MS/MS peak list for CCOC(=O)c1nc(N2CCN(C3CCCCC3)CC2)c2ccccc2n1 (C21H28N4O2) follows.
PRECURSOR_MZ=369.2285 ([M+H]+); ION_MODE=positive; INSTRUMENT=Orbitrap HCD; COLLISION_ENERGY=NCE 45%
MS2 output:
strong (>30%): 172.087 [C10H10N3+] 198.102 [C12H12N3+]
medium (5-30%): 167.154 [C10H19N2+] 215.129 [C12H15N4+] 231.124 [C12H15N4O+] 244.108 [C13H14N3O2+] 297.208 [C18H25N4+] 369.229 [C21H29N4O2+]
